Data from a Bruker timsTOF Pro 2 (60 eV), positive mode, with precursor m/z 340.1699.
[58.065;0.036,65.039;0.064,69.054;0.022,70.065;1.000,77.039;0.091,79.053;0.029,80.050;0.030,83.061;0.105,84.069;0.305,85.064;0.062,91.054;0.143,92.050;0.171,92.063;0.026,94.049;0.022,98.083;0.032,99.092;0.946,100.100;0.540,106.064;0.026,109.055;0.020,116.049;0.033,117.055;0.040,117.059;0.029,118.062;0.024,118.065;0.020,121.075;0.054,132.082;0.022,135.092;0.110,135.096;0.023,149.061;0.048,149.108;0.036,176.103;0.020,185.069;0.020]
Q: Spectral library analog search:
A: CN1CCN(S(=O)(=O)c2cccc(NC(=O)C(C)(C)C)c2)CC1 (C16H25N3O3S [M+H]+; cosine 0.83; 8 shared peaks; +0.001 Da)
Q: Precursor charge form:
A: [M+H]+
Q: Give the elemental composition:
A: C16H25N3O3S
Q: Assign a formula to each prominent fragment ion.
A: 100.100 C5H12N2+; 99.092 C5H11N2+; 70.065 C4H8N+
Q: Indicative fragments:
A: 77.039 = phenyl
Q: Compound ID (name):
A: 3-methyl-N-{3-[(4-methylpiperazin-1-yl)sulfonyl]phenyl}butanamide
Q: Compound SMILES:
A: CC(C)CC(=O)Nc1cccc(S(=O)(=O)N2CCN(C)CC2)c1
